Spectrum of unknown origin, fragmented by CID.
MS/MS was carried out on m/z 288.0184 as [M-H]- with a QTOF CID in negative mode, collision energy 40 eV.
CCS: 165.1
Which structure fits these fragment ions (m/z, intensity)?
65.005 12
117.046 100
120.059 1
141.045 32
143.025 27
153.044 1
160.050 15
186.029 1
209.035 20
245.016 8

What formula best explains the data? C13H8ClN3O3. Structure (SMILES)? O=C(Nc1cccc(-c2nnco2)c1)c1ccc(Cl)o1.
